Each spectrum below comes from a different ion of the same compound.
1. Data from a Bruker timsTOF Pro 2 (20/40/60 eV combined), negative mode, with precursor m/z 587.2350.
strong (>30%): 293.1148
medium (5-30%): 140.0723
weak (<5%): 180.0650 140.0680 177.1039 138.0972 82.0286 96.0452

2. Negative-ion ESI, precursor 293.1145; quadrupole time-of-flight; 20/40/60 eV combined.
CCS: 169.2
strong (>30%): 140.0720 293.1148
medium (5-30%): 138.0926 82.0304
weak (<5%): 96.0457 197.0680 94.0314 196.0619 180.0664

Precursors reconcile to 294.1211 from 587.2350 as [2M-H]-; 294.1218 from 293.1145 as [M-H]-.
Q: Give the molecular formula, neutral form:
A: C14H18N2O5
Q: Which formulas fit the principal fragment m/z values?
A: from the [2M-H]- precursor, 293.1148 C14H17N2O5-, 180.0650 C9H10NO3-, 140.0723 C7H10NO2-
Q: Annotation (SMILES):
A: Cc1cc(COCC(=O)N2C3CCC(C3)C2C(=O)O)no1
